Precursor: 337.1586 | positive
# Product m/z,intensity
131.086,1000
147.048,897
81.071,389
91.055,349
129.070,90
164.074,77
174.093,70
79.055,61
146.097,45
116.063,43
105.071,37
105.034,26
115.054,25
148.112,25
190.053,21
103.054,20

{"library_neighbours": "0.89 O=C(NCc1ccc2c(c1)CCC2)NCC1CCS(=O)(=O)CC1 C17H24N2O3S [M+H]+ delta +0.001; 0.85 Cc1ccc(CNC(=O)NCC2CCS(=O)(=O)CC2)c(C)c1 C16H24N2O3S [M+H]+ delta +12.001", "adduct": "[M+H]+", "formula": "C17H24N2O3S", "name": "1-[(1,1-dioxo-1lambda6-thian-4-yl)methyl]-3-[(2-phenylcyclopropyl)methyl]urea", "smiles": "O=C(NCC1CCS(=O)(=O)CC1)NCC1CC1c1ccccc1", "instrument": "Bruker timsTOF Pro 2", "collision_energy": "40 eV", "ccs": "174.8"}
